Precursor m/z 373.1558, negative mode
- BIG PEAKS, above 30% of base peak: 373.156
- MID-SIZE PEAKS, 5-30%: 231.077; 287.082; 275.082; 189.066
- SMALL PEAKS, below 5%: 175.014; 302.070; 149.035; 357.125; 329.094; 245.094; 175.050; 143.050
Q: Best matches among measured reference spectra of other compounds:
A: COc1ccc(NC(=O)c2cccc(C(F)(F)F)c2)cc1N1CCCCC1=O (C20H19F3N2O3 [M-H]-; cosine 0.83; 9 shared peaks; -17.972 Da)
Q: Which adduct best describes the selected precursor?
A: [M-H]-
Q: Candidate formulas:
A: C23H22N2O3 (+0.1 ppm), C19H26F3O2P (+2.2 ppm), C13H31N2O6PS (-2.6 ppm); 45 CHNOPSFCl formulas within 5 ppm
Q: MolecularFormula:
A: C23H22N2O3
Q: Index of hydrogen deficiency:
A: 14
Q: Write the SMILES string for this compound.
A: COc1cc(NC(=O)c2cccc3ccccc23)ccc1N1CCCCC1=O
Q: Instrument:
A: Orbitrap ID-X
Q: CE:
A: stepped or merged NCE 20/45/60
